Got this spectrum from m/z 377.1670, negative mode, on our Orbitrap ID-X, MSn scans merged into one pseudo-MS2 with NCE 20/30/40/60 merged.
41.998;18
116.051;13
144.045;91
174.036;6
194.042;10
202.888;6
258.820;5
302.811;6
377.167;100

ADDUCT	[M-H]-
CANDIDATE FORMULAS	C13H29F2N2O6P (+3.0 ppm), C20H24F2N2O3 (-3.2 ppm), C21H28FO3P (-4.6 ppm); 37 CHNOPSFCl formulas within 5 ppm
FORMULA	C20H24F2N2O3
PRECURSOR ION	C20H23F2N2O3-
RDBE	9
CLASS	Quinolines and derivatives / Quinoline carboxamides
SMILES	CC(C)(O)C1CCC(NC(=O)c2cnc3cc(OC(F)F)ccc3c2)CC1
NAME	HPGDS inhibitor 2
